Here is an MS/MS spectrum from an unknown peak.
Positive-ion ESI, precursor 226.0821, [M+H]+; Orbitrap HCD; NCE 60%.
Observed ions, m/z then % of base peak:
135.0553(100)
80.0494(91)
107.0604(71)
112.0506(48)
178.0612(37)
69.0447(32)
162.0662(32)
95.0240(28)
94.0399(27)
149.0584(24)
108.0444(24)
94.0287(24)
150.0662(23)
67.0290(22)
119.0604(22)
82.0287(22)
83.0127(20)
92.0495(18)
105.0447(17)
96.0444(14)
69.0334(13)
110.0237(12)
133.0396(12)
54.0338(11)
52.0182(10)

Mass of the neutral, [M+H]+ basis: 226.0821 - 1.0073 = 225.0748 Da
With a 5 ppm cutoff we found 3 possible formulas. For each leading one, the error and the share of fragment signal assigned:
C7H13F2N3OS +0.4 ppm, 35%
C9H11N3O4 -0.6 ppm, 100%
C9H17ClFNS -2.7 ppm, 1%
Peak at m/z 178.0612: consistent with C8H8N3O2+ from C9H11N3O4, impossible for C7H13F2N3OS.
The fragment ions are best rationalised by C9H11N3O4 (delta -0.6 ppm, RDBE 6).
Here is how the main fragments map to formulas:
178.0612 C8H8N3O2+, loss of CH4O2
162.0662 C8H8N3O+, loss of CH4O3
149.0584 C7H7N3O+, loss of C2H5O3
135.0553 C7H7N2O+, loss of C2H5NO3
112.0506 C4H6N3O+, loss of C5H6O3
95.0240 C4H3N2O+, loss of C5H9NO3
94.0399 C4H4N3+, loss of an anhydropentose (C5H8O4)
Matched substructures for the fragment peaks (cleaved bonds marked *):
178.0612 *C1OC2C(Oc3nc(=N)ccn32)C1*
112.0506 *Oc1nc(=N)ccn1*
94.0399 *c1nc(=N)ccn1*
It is Ancitabine, C9H11N3O4; SMILES string N=c1ccn2c(n1)OC1C(O)C(CO)OC12.
How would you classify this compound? Organooxygen compounds / Ethers
